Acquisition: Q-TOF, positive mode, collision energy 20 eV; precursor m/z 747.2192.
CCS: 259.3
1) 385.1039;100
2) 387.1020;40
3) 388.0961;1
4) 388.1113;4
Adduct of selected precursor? [2M+Na]+. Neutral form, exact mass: 362.1146. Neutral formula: C17H19ClN4O3. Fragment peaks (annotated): 385.1039 C17H19ClN4NaO3+.
